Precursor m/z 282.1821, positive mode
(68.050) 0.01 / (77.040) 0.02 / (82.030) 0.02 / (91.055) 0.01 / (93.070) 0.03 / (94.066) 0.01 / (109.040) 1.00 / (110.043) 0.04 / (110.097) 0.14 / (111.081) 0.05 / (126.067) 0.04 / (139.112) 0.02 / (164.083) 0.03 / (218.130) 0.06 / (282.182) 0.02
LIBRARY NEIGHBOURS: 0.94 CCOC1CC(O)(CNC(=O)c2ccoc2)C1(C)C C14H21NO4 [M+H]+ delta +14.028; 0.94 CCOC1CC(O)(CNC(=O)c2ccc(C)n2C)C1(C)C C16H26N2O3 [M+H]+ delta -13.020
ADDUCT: [M+H]+
FORMULA: C14H23N3O3
SMILES: CCOC1CC(O)(CNC(=O)c2cnn(C)c2)C1(C)C
INSTRUMENT: Bruker timsTOF Pro 2
COLLISION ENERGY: 20/40/60 eV combined
CCS: 167.6
